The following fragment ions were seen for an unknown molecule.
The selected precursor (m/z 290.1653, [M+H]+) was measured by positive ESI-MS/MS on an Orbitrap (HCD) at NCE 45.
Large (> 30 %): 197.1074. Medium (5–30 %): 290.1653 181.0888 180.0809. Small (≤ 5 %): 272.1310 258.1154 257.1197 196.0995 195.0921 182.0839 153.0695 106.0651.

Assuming [M+H]+, subtracting the adduct gives 290.1653 - 1.0073 = 289.1580 Da for the neutral.
6 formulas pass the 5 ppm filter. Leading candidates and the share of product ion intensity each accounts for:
C19H19N3 +0.4 ppm, 99%
C11H20F5N3 +1.0 ppm, 3%
C9H17F2N9 +1.8 ppm, 99%
C11H23N5O2S +2.7 ppm, 5%
C16H20FN3O -3.5 ppm, 83%
Equal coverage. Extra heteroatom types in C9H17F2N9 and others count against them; C19H19N3 stands (+0.4 ppm, RDBE 12).
Fragment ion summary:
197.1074 C13H13N2+, loss of C6H7N
181.0888 C13H11N+, loss of C6H9N2
180.0809 C13H10N+, loss of C6H10N2
Everything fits Nc1ccc(C(c2ccc(N)cc2)c2ccc(N)cc2)cc1, a C19H19N3 molecule.
Compound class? Benzenoids / Triphenyl compounds
